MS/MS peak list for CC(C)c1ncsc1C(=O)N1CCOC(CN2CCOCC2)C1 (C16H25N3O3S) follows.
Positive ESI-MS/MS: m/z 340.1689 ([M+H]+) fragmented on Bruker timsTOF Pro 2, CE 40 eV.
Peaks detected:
ProductMz|relative abundance (%)
154.033|100
136.022|5
126.092|11
126.038|11
100.076|6
99.027|6
